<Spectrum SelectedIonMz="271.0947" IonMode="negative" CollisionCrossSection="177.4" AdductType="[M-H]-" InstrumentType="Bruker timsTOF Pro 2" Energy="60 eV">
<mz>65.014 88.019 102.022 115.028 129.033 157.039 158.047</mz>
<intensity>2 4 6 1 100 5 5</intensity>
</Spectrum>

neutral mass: 272.1022
precursor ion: C12H11N6O2-
fragments: 158.047 C7H4N5-, 102.022 C6H2N2-
formula: C12H12N6O2
rdbe: 10
smiles: CC(C)(C(N)=O)c1nc(-c2ccc3[nH]nnc3c2)no1
